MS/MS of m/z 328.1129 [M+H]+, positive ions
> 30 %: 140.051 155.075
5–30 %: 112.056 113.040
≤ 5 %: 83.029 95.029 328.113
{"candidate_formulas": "C14H18FN3O3S (+1.0 ppm), C11H16F3N3O5 (+4.3 ppm), C10H18FN3O8 (-6.6 ppm); 56 CHNOPSFCl formulas within 10 ppm", "formula": "C14H18FN3O3S", "rdbe": "7", "smiles": "COc1cc(F)ccc1N(C)S(=O)(=O)c1cn(C(C)C)cn1", "instrument": "Bruker timsTOF Pro 2", "collision_energy": "stepped 20/40/60 eV", "ccs": "172.9"}
